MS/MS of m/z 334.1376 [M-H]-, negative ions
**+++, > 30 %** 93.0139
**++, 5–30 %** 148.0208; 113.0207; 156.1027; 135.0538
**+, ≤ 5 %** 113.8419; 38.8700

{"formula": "C17H19F2N3O2", "fragments": "148.0208 C8H3FNO-, 113.0207 C6H3F2-, 93.0139 C6H2F-", "rdbe": "9", "smiles": "CC1Cc2c(nn(C)c2C(=O)NCc2cc(F)ccc2F)C(C)O1", "name": "rac-(5R,7S)-N-[(2,5-difluorophenyl)methyl]-2,5,7-trimethyl-2H,4H,5H,7H-pyrano[3,4-c]pyrazole-3-carboxamide", "instrument": "Bruker timsTOF Pro 2", "collision_energy": "60 eV", "ccs": "191.0"}
